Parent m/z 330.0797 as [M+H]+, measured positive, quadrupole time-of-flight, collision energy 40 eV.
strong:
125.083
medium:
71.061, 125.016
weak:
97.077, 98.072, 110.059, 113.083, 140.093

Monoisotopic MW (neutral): 329.0713
Candidate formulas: C10H21ClN3O3PS (-1.7 ppm), C9H15Cl2F2N7 (-3.0 ppm), C12H16ClN5O2S (+3.3 ppm), C12H15F4NO3S (+4.7 ppm); 72 CHNOPSFCl formulas within 10 ppm
Formula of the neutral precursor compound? C12H16ClN5O2S
Give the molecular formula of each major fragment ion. 125.083 C5H9N4+; 125.016 C7H6Cl+; 113.083 C4H9N4+
Class-specific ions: 125.016 = chlorobenzyl
What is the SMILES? Cc1ccc(S(=O)(=O)NCc2nnc(N(C)C)[nH]2)cc1Cl
